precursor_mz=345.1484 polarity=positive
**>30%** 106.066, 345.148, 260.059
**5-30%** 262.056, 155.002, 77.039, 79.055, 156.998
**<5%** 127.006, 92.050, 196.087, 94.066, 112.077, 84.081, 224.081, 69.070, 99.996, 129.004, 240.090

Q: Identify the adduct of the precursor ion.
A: [M+H]+
Q: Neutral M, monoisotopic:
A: 344.1404
Q: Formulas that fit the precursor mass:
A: C18H21ClN4O (+2.1 ppm), C12H20N6O6 (-9.6 ppm), C8H16F4N10O (-9.7 ppm); 70 CHNOPSFCl formulas within 10 ppm
Q: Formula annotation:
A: C18H21ClN4O
Q: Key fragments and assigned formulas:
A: 260.059 C13H11ClN3O+, 155.002 C6H4ClN2O+, 106.066 C7H8N+
Q: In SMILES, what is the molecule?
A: O=C(c1cnc(NCc2ccc(C)nc2)c(Cl)c1)N1CCCCC1
Q: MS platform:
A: Bruker timsTOF Pro 2
Q: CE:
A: stepped 20/40/60 eV
Q: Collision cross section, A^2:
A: 193.9
